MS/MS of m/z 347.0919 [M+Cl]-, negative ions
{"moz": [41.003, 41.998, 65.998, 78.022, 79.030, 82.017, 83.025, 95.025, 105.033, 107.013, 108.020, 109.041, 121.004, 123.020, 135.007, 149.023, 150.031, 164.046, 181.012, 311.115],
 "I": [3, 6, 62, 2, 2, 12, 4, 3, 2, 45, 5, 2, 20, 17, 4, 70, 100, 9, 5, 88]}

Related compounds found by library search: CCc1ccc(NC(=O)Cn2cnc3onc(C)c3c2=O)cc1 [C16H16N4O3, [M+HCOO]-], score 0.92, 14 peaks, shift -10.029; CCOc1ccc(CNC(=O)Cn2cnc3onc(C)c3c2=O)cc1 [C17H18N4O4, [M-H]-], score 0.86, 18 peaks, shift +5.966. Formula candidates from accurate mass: C16H16N4O3 (+0.8 ppm), C13H25FO3S2 (-1.3 ppm), C11H19F3N4OS (-2.1 ppm); 20 CHNOPSFCl formulas within 5 ppm. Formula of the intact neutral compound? C16H16N4O3. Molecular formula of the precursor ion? C16H16ClN4O3-. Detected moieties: amide, benzene ring, pyrimidine. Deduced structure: Cc1cccc(C)c1NC(=O)Cn1cnc2onc(C)c2c1=O. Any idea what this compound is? N-(2,6-DIMETHYLPHENYL)-2-{3-METHYL-4-OXO-4H,5H-[1,2]OXAZOLO[5,4-D]PYRIMIDIN-5-YL}ACETAMIDE. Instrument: Orbitrap ID-X, MSn scans merged into one pseudo-MS2. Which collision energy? stepped or merged NCE 15/20/40/60.
